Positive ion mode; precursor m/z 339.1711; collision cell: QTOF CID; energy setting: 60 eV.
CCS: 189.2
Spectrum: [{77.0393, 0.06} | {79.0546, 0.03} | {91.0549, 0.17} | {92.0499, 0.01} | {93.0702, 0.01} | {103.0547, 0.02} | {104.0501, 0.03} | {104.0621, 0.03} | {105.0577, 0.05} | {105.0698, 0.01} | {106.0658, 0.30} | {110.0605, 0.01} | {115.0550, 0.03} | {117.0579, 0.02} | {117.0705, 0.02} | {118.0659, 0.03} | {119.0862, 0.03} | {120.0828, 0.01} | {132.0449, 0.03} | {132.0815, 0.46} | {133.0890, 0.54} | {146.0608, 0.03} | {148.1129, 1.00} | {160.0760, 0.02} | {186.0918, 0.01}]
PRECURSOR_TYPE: [M+H]+
Mass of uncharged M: 338.1630
Give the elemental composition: C20H22N2O3
Main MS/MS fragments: 148.1129 C10H14N+; 133.0890 C9H11N+; 132.0815 C9H10N+
Diagnostic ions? 91.0549 = benzyl/tropylium, 77.0393 = phenyl
Which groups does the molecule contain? amide, lactam, phenol, benzene ring
Putative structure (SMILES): CC(C)c1cccc(N2CC(C(=O)Nc3ccccc3O)CC2=O)c1
What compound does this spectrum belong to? N-(2-hydroxyphenyl)-5-oxo-1-[3-(propan-2-yl)phenyl]pyrrolidine-3-carboxamide
